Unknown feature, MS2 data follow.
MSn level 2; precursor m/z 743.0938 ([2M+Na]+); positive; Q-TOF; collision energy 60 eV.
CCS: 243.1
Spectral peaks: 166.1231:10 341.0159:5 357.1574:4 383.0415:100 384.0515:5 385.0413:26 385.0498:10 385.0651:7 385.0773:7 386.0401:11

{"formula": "C14H21BrN2O2S", "smiles": "CN(CC1CCCCC1O)C(=O)NCc1ccc(Br)s1"}
